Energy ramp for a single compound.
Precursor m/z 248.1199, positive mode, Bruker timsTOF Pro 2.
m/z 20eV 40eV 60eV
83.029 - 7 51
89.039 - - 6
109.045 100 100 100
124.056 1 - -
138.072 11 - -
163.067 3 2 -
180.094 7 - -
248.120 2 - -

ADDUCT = [M+H]+
FORMULA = C13H14FN3O
SMILES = Fc1ccc(CNCc2noc(C3CC3)n2)cc1
